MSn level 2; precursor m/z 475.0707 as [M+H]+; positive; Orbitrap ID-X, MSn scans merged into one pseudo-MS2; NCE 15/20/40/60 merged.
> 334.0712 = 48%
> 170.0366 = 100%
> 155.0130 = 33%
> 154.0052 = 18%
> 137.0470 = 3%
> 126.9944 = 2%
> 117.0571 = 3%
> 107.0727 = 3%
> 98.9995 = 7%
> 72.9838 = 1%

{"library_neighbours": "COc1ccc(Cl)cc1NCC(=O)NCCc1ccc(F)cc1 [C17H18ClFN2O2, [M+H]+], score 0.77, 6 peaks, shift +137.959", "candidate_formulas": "C15H22Cl2FN4O6P (-0.8 ppm), C19H18F3N2O5PS (+1.7 ppm), C24H7FN8O3 (+1.9 ppm), C22H19ClN2O6S (-3.8 ppm); 245 CHNOPSFCl formulas within 5 ppm", "formula": "C22H19ClN2O6S", "groups": "amide; methoxy; aniline nitrogen; sulfonamide; benzene ring; aryl chloride", "smiles": "COc1ccc(Cl)cc1N(CC(=O)Nc1ccc2c(c1)OCO2)S(=O)(=O)c1ccccc1"}
